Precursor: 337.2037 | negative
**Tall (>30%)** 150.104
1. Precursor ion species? [M-H]-
2. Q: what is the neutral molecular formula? C20H26N4O
3. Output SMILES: O=C(NC(c1ccccc1)C1CCC1)N1CCC(c2c[nH]cn2)CC1
4. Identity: N-[cyclobutyl(phenyl)methyl]-4-(1H-imidazol-4-yl)piperidine-1-carboxamide
5. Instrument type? Bruker timsTOF Pro 2
6. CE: 20 eV
7. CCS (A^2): 195.1
